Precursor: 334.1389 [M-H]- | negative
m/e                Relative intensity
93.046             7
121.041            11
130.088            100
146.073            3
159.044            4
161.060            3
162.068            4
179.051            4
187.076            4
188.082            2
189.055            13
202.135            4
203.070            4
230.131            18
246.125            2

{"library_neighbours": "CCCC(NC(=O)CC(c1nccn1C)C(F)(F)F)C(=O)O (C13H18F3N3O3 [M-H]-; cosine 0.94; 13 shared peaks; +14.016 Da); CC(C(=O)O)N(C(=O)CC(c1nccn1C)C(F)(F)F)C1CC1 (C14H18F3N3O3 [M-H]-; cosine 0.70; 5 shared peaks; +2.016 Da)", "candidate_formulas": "C14H20F3N3O3 (+1.5 ppm), C11H21F4N3O4 (-1.9 ppm), C9H23F2N5O4S (+6.8 ppm), C14H26ClN3O2S (+8.2 ppm); 44 CHNOPSFCl formulas within 10 ppm", "formula": "C14H20F3N3O3", "groups": "carboxylic acid, amide, imidazole, trifluoromethyl", "smiles": "CC(C)CC(NC(=O)CC(c1nccn1C)C(F)(F)F)C(=O)O", "instrument": "Bruker timsTOF Pro 2", "collision_energy": "40 eV", "ccs": "172.7"}
